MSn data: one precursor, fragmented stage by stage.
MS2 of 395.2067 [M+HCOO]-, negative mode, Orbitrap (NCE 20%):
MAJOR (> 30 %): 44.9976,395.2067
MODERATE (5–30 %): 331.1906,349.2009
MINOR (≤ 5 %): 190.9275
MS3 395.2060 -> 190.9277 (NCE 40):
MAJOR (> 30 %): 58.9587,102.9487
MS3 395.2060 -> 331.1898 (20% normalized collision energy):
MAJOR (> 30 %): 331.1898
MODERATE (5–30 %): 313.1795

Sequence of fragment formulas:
C21H31O7- -(CH4O3)-> C20H27O4-
Q: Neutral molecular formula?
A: C20H30O5
Q: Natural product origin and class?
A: Terpenoids / Diterpenoids / Kaurane and Phyllocladane diterpenoids
Q: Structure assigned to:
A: kamebakaurin
Q: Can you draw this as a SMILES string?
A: C12(CO)C(O)CCC(C)(C)C1CC(O)C13C(=O)C(=C)C(CCC21)C3O
